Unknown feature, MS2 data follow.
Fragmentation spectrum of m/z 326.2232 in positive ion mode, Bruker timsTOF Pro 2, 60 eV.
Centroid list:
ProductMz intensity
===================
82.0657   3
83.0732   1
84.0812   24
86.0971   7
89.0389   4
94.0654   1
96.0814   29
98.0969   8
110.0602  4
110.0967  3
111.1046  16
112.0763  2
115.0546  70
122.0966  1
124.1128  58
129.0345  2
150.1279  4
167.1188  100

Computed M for [M+H]+: 326.2232 - 1.0073 = 325.2159
How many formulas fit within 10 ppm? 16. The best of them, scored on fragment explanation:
C20H27N3O +1.6 ppm, 100%
C17H28FN3O2 -1.9 ppm, 79%
C13H24FN9 +6.3 ppm, 68%
C17H31N3OS -8.8 ppm, 79%
Top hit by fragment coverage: C20H27N3O [+1.6 ppm, RDBE 9]
Fragment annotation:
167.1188 C9H15N2O+, loss of C11H13N
150.1279 C10H16N+, loss of C10H12N2O
124.1128 C8H14N+, loss of C12H14N2O
115.0546 C9H7+, loss of C11H21N3O
111.1046 C7H13N+, loss of C13H15N2O
98.0969 C6H12N+, loss of C14H16N2O
96.0814 C6H10N+, loss of C14H18N2O
86.0971 C5H12N+, loss of C15H16N2O
84.0812 C5H10N+, loss of C15H18N2O; tetrahydropyridinium (piperidine type)
Candidate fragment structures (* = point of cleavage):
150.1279 *CCC(CC*)N1CCCCC1
115.0546 *CC#Cc1ccccc1
98.0969 *C(*)N1CCCCC1
96.0814 *C(*)N1CCCCC1
Verdict: N-(3-phenylprop-2-yn-1-yl)-[1,4'-bipiperidine]-1'-carboxamide, formula C20H27N3O, SMILES c1cccc(C#CCNC(=O)N2CCC(N3CCCCC3)CC2)c1.
